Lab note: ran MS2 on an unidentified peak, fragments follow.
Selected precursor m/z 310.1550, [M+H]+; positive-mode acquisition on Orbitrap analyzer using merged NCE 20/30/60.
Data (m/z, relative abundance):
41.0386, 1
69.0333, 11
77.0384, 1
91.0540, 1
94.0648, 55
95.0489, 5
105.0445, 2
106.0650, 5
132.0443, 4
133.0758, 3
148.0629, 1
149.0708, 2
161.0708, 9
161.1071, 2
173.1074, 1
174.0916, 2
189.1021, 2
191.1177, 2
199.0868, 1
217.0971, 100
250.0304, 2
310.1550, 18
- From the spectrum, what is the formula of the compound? C18H19N3O2
- Please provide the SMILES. Cc1ccc(NC(=O)Nc2ccccc2)cc1N1CCCC1=O
